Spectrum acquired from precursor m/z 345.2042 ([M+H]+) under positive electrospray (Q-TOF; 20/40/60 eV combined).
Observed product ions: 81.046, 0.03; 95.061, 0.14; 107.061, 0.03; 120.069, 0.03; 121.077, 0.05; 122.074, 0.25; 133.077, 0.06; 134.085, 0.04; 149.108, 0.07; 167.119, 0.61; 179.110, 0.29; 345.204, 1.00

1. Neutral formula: C17H24N6O2
2. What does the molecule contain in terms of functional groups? amide; aniline nitrogen; imidazole; pyrimidine
3. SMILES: CNc1nc(C)cc(C(=O)NCC2CCCOC2c2nccn2C)n1
